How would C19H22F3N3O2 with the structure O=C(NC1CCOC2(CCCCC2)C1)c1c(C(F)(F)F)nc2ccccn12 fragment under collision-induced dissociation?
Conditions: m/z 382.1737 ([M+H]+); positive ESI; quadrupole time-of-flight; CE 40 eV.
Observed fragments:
[187.0484, 1.00] (C8H6F3N2+)
[382.1742, 0.50] (C19H23F3N3O2+)
[268.0703, 0.47] (C12H9F3N3O+)
[167.0420, 0.40] (C8H5F2N2+)
[256.0701, 0.36] (C11H9F3N3O+)
[286.0805, 0.25] (C12H11F3N3O2+)
[230.0542, 0.22] (C9H7F3N3O+)
